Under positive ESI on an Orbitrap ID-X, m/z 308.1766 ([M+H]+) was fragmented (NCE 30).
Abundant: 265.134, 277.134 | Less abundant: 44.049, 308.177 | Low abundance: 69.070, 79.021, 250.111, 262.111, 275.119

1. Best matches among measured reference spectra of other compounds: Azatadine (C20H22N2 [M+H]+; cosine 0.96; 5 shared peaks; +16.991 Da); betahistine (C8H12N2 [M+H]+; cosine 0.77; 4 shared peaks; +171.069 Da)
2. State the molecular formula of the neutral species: C19H21N3O
3. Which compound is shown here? Alcaftadine
4. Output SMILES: CN1CCC(=C2c3ccccc3CCn3c(C=O)cnc32)CC1
